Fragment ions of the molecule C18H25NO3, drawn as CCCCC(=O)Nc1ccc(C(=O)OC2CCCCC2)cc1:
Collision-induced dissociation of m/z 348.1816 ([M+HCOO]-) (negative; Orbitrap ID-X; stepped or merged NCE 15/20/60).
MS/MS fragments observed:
m/z (Th) | Rel. Int.
44.9977 | 13
92.0499 | 10
136.0397 | 3
175.0994 | 6
176.1072 | 25
218.1177 | 3
220.0969 | 29
302.1761 | 100
